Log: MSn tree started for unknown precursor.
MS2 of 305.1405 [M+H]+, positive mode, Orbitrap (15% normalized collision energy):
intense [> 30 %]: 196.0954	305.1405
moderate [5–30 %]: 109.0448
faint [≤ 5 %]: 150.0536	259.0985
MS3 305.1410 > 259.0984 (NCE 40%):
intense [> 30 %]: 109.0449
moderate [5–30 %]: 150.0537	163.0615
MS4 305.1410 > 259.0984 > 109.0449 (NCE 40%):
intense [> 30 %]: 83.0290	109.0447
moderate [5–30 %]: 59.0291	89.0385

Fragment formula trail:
C15H18FN4O2+ -(C2H6O)-> C13H12FN4O+ -(C6H6N4O)-> C7H6F+
{"formula": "C15H17FN4O2", "class": "Benzenoids > Benzene and substituted derivatives > Benzylamines", "smiles": "CCOC(=O)Nc1ccc(NCc2ccc(F)cc2)nc1N", "name": "Flupirtine"}
